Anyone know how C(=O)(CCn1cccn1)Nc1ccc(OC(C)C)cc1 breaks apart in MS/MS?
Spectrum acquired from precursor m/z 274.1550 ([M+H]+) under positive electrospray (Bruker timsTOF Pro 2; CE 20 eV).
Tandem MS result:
idx,mz,int,label
1,69.0449,3,C3H5N2+
2,123.0557,63,C6H7N2O+
3,164.0714,21,C9H10NO2+
4,188.1078,5,C12H14NO+
5,206.1183,100,C12H16NO2+
6,274.1551,5,C15H20N3O2+
CCS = 170.6
